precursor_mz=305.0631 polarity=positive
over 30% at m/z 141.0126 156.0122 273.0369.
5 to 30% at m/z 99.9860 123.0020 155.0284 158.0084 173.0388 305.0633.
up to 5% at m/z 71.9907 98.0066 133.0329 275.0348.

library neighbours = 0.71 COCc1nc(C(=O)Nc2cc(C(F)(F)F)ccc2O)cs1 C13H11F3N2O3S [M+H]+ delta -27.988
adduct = [M+H]+
neutral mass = 304.0551
formula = C11H16N2O4S2
neutral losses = CH4O (methanol) to 273.0369
smiles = COCc1nc(C(=O)NC2(C)CCS(=O)(=O)C2)cs1
instrument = Bruker timsTOF Pro 2
collision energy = stepped 20/40/60 eV
ccs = 167.0
